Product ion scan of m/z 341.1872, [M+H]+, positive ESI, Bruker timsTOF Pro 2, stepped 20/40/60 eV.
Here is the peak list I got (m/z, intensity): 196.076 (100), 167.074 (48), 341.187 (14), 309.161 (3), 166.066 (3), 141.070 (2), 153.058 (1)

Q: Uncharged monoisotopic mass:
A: 340.1787
Q: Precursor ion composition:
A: C20H25N2O3+
Q: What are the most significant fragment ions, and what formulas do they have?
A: 196.076 C13H10NO+; 167.074 C12H9N+
Q: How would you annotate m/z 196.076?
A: C13H10NO+
Q: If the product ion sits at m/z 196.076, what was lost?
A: C7H15NO2
Q: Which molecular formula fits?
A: C20H24N2O3
Q: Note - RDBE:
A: 10
Q: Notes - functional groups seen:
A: amide, methoxy, benzene ring, pyridine, pyrrolidine
Q: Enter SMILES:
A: COCC1CC(OC)CN1C(=O)c1cccc(-c2ccccn2)c1C
Q: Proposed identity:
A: 2-{3-[(2S,4R)-4-methoxy-2-(methoxymethyl)pyrrolidine-1-carbonyl]-2-methylphenyl}pyridine
